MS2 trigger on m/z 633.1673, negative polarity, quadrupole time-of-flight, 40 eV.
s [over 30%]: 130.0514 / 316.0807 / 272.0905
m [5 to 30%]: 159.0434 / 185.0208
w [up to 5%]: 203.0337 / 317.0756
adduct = [2M-H]-
formula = C14H14F3NO4
rdbe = 7
groups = carboxylic acid; amide; benzene ring; morpholine; trifluoromethyl
smiles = O=C(O)C1COCCN1C(=O)Cc1cccc(C(F)(F)F)c1
